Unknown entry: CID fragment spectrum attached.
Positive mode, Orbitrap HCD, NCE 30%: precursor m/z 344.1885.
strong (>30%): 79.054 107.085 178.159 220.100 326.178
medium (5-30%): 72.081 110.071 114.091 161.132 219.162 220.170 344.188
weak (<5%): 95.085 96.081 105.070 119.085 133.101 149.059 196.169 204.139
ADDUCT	[M+H]+
FORMULA	C17H29NO4S
SMILES	CC(C)S(=O)(=O)CC(=O)N1CC(C)(C)OC2(CC3CCC2C3)C1
